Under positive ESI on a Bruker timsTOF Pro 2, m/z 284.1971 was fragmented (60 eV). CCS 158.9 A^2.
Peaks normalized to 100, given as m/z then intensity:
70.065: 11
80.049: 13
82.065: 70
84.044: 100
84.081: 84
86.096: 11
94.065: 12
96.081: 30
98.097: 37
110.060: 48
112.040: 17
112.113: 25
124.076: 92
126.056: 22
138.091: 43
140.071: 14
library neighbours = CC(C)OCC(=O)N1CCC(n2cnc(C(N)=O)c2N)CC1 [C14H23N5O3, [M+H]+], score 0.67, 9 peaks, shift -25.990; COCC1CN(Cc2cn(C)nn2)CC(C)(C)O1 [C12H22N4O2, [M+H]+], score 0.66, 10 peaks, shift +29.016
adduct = [M+H]+
formula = C14H25N3O3
fragments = 124.076 C7H10NO+; 84.081 C5H10N+; 84.044 C4H6NO+
smiles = CC(C)(O)CN1CCCN(C(=O)C2CNC(=O)C2)CC1
